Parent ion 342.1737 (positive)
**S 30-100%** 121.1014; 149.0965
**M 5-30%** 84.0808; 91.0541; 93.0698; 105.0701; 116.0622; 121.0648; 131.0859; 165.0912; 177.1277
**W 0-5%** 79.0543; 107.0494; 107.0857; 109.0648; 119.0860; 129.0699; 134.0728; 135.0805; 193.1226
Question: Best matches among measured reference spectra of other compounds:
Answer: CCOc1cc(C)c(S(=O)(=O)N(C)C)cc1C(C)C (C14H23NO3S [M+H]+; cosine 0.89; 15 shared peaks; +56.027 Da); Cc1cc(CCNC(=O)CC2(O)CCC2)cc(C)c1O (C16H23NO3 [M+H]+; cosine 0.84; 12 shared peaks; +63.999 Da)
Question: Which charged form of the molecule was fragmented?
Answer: [M+H]+
Question: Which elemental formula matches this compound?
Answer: C17H27NO4S
Question: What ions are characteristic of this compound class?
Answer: 91.0541 = benzyl/tropylium
Question: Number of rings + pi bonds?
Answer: 5
Question: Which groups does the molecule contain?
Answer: sulfonamide; benzene ring
Question: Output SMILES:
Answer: c1(OCC)cc(C)c(S(=O)(=O)NCC2CCCO2)cc1C(C)C
Question: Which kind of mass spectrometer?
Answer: Bruker timsTOF Pro 2
Question: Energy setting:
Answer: 40 eV
Question: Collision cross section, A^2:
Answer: 184.5
